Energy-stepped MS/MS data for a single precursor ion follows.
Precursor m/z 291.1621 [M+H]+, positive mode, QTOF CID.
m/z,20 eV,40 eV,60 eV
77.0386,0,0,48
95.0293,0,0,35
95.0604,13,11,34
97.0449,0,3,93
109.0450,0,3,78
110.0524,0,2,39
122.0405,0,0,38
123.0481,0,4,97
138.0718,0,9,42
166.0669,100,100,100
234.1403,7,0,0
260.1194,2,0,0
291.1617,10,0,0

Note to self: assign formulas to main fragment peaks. 166.0669 C9H9FNO+; 138.0718 C8H9FN+; 123.0481 C7H6FN+; 122.0405 C7H5FN+; 109.0450 C7H6F+; 97.0449 C6H6F+; 95.0604 C5H7N2+; 95.0293 C6H4F+. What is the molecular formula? C15H19FN4O. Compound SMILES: CN(Cc1nccn1C)C(=O)c1ccc(N(C)C)cc1F.
